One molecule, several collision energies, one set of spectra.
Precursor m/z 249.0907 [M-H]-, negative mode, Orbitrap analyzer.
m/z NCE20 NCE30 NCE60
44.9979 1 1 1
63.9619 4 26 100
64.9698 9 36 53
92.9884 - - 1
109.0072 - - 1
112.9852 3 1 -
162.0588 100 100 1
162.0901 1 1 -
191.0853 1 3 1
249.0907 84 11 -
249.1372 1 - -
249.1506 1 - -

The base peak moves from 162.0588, C6H12NO2S-, at the lowest energy to 63.9619, O2S-, at the highest.
Question: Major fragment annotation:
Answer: 162.0588 C6H12NO2S-, 64.9698 HO2S-, 63.9619 O2S-
Question: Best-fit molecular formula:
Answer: C9H18N2O4S
Question: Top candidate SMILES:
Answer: CC1CCCCN1S(=O)(=O)N(C)CC(=O)O
